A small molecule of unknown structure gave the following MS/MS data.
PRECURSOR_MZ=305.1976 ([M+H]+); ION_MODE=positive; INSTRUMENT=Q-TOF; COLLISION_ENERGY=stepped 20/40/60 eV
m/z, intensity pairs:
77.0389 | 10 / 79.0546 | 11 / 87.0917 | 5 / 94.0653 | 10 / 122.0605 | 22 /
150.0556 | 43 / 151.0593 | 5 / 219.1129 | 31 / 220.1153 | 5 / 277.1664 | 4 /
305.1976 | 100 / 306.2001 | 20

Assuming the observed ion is [M+H]+, M is 305.1976 - 1.0073 = 304.1903 Da.
Accurate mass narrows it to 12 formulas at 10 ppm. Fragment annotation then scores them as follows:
C9H24N10S -0.9 ppm, 50%
C16H24N4O2 +1.3 ppm, 82%
C11H25ClN8 +4.1 ppm, 29%
C14H29N2O3P -4.1 ppm, 55%
C9H21FN10O +6.4 ppm, 35%
Record: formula C16H24N4O2; mass accuracy +1.3 ppm; RDBE 7; chosen by fragment support.
Can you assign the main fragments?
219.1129 C12H15N2O2+, loss of C4H10N2
150.0556 C8H8NO2+, loss of C8H17N3
122.0605 C7H8NO+, loss of C9H17N3O
94.0653 C6H8N+, loss of C10H17N3O2
79.0546 C6H7+, loss of C10H18N4O2
Hence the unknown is c1(C(=O)N2CCC(N3CCNCC3)C2)cc(CC)[nH]c(=O)c1, corresponding to C16H24N4O2.
